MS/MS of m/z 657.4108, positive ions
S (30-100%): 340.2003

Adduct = [2M+Na]+
Formula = C18H27N3O2
Precursor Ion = C36H54N6NaO4+
Fragments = 340.2003 C18H27N3NaO2+
Instrument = Bruker timsTOF Pro 2
Collision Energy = 40 eV
Ccs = 257.7
